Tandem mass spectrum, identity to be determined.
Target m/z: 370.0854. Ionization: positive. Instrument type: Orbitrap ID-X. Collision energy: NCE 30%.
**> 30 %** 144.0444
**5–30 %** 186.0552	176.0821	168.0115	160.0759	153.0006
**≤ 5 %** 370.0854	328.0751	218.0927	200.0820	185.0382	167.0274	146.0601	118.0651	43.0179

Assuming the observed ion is [M+H]+, M is 370.0854 - 1.0073 = 369.0781 Da.
69 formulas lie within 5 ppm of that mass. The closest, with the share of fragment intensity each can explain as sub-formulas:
C18H15N3O4S -0.6 ppm, 100%
C13H16ClN7O2S +1.8 ppm, 100%
C12H16N7O3PS +2.2 ppm, 100%
C11H15N9O2S2 -2.4 ppm, 100%
Explained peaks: C18H15N3O4S ties C11H15N9O2S2. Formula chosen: C18H15N3O4S (-0.6 ppm, RDBE 13).
Product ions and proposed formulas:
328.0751 C16H14N3O3S+, loss of C2H2O
186.0552 C11H8NO2+, loss of C7H8N2O2S
185.0382 C7H9N2O2S+, loss of C11H7NO2
168.0115 C7H6NO2S+, loss of C11H10N2O2
160.0759 C10H10NO+, loss of C8H6N2O3S
153.0006 C7H5O2S+, loss of C11H11N3O2
144.0444 C9H6NO+, loss of C9H10N2O3S
Structure: CC(=NNC(=O)c1c(-c2ccccc2)noc1C)c1ccc(C(=O)O)s1 (C18H15N3O4S).
